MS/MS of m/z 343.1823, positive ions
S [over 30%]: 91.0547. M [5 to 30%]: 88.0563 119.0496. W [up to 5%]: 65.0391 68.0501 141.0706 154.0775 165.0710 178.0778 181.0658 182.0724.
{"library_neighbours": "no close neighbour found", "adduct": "[M+H]+", "formula": "C20H23FN2O2", "fragments": "178.0778 C14H10+, 119.0496 C8H7O+, 91.0547 C7H7+, 88.0563 C4H7FN+", "smiles": "CN(Cc1ccccc1OCc1ccccc1)C(=O)C1CC(F)CN1", "instrument": "Bruker timsTOF Pro 2", "collision_energy": "60 eV", "ccs": "174.6"}
